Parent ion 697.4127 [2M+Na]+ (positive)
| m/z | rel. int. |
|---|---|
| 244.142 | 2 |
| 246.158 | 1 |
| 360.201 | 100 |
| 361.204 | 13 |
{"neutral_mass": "337.2114", "formula": "C16H27N5O3", "fragments": "360.201 C16H27N5NaO3+", "smiles": "CN1CCN(C(=O)CCN2CC(O)C(Oc3cnn(C)c3)C2)CC1", "instrument": "Bruker timsTOF Pro 2", "collision_energy": "stepped 20/40/60 eV", "ccs": "259.5"}
